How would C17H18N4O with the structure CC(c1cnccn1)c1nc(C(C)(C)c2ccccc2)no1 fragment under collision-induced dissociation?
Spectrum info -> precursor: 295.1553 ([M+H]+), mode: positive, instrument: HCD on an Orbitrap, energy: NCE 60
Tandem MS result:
Strong at m/z 91.0538.
Medium at m/z 95.0488 95.0852 107.0600 114.0347 119.0851 144.0804.
Weak at m/z 58.0649 104.0491.
